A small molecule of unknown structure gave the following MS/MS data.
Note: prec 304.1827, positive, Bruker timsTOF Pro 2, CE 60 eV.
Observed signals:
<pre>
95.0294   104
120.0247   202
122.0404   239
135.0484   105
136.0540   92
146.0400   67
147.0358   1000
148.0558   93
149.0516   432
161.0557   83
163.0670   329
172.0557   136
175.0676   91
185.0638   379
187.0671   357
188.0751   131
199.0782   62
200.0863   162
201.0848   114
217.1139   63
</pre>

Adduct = [M+H]+
Formula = C17H22FN3O
Smiles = N#Cc1cc(F)ccc1N1CCC(CN2CCOCC2)CC1
